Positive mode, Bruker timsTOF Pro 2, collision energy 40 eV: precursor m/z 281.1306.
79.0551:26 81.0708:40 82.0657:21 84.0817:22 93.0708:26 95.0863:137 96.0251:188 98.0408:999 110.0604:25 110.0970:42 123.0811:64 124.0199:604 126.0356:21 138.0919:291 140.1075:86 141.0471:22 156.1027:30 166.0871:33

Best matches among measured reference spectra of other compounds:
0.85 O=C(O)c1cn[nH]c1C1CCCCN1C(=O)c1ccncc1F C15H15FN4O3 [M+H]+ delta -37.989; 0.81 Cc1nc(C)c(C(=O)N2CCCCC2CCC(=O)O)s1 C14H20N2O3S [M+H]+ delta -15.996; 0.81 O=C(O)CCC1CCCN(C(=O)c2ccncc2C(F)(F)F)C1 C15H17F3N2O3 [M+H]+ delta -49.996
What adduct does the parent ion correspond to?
[M+H]+
Neutral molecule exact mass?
280.1223
Identify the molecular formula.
C14H17FN2O3
Can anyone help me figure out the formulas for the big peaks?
138.0919 C8H12NO+, 124.0199 C6H3FNO+, 98.0408 C5H5FN+, 96.0251 C5H3FN+, 95.0863 C7H11+
Peaks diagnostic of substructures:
84.0817 = tetrahydropyridinium (piperidine type)
Which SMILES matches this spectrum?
O=C(O)CCC1CCCCN1C(=O)c1ccncc1F
